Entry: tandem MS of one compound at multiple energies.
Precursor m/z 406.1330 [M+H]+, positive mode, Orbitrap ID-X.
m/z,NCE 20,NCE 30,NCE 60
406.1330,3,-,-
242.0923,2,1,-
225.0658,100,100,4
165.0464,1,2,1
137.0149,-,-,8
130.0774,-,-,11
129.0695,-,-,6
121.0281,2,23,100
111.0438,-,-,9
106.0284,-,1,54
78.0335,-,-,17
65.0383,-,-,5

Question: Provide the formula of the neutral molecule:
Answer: C23H20ClN3O2
Question: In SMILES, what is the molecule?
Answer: O=C(NCC1(c2ccc(Cl)cc2)CC1)c1ccc(NC(=O)c2ccncc2)cc1
